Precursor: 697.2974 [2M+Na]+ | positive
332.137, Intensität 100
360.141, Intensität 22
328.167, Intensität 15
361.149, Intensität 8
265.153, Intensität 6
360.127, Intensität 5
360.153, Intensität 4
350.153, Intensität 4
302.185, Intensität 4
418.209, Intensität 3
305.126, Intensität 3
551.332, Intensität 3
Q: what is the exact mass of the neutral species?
337.1539
Assigned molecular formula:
C18H19N5O2
Identify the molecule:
N-(5-tert-butyl-2-hydroxyphenyl)-3-(1H-1,2,3,4-tetrazol-1-yl)benzamide
SMILES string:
c1c(C(=O)Nc2cc(C(C)(C)C)ccc2O)cccc1-n1cnnn1
MS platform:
Bruker timsTOF Pro 2
Collision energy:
40 eV
Collision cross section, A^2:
265.0
